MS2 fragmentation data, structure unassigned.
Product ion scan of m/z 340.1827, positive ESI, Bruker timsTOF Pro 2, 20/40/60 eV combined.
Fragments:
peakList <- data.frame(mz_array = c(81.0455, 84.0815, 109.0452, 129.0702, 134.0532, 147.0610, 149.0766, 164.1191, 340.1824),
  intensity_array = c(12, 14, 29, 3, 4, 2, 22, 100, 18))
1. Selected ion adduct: [M+H]+
2. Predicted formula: C20H22FN3O
3. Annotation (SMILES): O=C(C1CC(c2ccc(F)cc2)C1)N1CCCCC1c1ncccn1
